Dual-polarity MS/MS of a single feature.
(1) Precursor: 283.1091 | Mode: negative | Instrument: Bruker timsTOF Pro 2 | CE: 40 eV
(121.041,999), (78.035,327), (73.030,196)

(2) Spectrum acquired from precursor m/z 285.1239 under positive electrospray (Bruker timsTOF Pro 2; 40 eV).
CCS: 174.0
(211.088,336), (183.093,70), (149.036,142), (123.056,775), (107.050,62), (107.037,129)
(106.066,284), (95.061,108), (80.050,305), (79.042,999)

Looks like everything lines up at 284.1164 from 283.1091 as [M-H]-, 284.1166 from 285.1239 as [M+H]+ neutral.
{"formula": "C16H16N2O3", "fragments": "from the [M+H]+ precursor, 211.088 C13H11N2O+; 123.056 C6H7N2O+; 106.066 C7H8N+; 80.050 C5H6N+; 79.042 C5H5N+", "smiles": "CC(C(=O)O)C(NC(=O)c1ccncc1)c1ccccc1"}
